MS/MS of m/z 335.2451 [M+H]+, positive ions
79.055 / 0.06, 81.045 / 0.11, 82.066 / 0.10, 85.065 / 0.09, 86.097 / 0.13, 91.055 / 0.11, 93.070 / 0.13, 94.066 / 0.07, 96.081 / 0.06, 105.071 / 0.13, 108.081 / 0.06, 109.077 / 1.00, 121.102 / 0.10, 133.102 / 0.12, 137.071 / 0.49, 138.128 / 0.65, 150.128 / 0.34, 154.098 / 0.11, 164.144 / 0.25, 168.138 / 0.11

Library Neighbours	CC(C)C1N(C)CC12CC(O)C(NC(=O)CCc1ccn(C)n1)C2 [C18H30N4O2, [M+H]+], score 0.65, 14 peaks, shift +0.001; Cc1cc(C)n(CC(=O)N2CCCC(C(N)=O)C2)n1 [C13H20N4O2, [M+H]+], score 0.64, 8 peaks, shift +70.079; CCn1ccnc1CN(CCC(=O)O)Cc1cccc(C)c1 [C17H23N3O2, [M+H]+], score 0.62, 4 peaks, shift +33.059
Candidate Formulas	C18H30N4O2 (+2.8 ppm), C11H27FN10O (+7.4 ppm), C13H28F2N8 (-8.0 ppm); 12 CHNOPSFCl formulas within 10 ppm
Formula	C18H30N4O2
Rdbe	6
Groups	amide, alcohol, tertiary amine, pyrazole
Smiles	CCn1ccc(CC(=O)NC2CC3(CC2O)CN(C)C3C(C)C)n1
Instrument	Bruker timsTOF Pro 2
Collision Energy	40 eV
Ccs	188.4
